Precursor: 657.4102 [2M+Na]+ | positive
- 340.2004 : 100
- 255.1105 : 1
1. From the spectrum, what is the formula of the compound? C18H27N3O2
2. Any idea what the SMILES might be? COc1cccc(N2CCC(CNC(=O)NC3CCCC3)C2)c1
3. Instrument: Bruker timsTOF Pro 2
4. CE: 20/40/60 eV combined
5. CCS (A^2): 244.2
